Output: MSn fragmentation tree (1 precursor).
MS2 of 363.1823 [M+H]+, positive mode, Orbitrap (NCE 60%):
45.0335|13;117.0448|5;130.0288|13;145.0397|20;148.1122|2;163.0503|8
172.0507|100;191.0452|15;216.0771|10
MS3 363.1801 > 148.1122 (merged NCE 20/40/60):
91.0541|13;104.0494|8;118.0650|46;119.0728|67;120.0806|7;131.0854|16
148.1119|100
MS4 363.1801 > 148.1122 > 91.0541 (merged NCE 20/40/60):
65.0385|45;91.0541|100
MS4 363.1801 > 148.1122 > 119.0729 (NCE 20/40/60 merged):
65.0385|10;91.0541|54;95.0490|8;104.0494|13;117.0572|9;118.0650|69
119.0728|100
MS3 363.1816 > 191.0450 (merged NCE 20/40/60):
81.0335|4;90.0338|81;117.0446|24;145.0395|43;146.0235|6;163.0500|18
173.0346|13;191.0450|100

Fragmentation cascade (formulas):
C21H23N4O2+ -(C11H9N3O2)-> C10H14N+ -(C3H7N)-> C7H7+
C21H23N4O2+ -(C11H9N3O2)-> C10H14N+ -(C2H5)-> C8H9N+
FORMULA: C21H22N4O2
SMILES: CCc1ccc(C2CNCCN2C(=O)c2n[nH]c(=O)c3ccccc23)cc1
